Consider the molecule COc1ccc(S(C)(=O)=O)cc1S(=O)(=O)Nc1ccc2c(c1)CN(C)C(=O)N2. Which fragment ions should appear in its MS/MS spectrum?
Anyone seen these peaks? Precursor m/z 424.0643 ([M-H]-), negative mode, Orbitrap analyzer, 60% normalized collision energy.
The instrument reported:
s over 30%	176.082,282.088,330.055
m 5 to 30%	78.985,155.017,171.011,175.074,265.085
